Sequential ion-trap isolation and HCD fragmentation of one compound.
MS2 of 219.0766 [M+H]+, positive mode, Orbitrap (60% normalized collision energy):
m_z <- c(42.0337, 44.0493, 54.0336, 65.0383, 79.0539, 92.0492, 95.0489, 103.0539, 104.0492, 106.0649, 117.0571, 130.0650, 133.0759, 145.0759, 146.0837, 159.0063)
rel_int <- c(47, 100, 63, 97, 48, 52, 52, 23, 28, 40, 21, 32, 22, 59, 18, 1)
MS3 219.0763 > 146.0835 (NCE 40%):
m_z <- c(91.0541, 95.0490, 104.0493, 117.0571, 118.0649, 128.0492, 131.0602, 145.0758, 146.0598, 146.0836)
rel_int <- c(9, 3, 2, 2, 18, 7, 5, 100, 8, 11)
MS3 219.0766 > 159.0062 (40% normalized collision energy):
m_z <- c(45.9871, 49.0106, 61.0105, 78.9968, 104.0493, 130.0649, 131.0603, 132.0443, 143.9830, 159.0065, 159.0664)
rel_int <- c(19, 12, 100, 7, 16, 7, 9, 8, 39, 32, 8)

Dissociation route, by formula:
C11H11N2O3+ -(C2HO3)-> C9H10N2+
formula: C11H10N2O3
smiles: CC1=NN(c2ccc(C(=O)O)cc2)C(=O)C1
